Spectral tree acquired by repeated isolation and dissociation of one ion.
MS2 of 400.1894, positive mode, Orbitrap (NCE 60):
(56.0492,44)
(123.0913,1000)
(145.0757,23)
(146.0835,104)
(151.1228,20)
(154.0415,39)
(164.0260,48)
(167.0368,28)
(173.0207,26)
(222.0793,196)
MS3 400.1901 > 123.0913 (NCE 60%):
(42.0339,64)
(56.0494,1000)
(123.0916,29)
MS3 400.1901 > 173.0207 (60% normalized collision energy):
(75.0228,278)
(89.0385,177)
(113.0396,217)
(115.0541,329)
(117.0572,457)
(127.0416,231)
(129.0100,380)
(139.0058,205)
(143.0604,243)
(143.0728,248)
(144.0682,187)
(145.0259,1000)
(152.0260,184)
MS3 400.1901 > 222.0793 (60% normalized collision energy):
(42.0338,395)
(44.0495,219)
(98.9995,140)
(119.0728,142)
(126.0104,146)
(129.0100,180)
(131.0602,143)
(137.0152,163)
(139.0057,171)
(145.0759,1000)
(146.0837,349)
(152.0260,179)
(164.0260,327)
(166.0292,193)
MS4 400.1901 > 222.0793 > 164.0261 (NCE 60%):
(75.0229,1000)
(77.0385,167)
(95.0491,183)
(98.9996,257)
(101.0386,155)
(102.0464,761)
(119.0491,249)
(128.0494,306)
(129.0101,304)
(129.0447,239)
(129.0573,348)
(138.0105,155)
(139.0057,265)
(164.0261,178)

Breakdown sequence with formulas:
C21H27ClN5O+ -(C14H16ClN3O)-> C7H11N2+
C21H27ClN5O+ -(C10H14N2O)-> C11H13ClN3+ -(C2H6N2)-> C9H7ClN+
{"adduct": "[M+H]+", "formula": "C21H26ClN5O", "smiles": "Cc1nn(-c2ccc(Cl)cc2)c(NC(=O)C(C)Cc2c(C)nn(C)c2C)c1C"}
